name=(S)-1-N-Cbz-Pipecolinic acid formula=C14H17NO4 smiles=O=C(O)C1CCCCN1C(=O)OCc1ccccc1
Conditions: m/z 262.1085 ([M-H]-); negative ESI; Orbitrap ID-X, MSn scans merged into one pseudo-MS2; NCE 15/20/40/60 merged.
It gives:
m/z 41.9983 (I=2) <CNO->
m/z 52.0191 (I=3) <C3H2N->
m/z 82.0662 (I=12) <C5H8N->
m/z 107.0496 (I=2) <C7H7O->
m/z 110.0612 (I=13) <C6H8NO->
m/z 111.0451 (I=3) <C6H7O2->
m/z 126.0560 (I=22) <C6H8NO2->
m/z 154.0505 (I=100) <C7H8NO3->
m/z 262.1074 (I=7) <C14H16NO4->
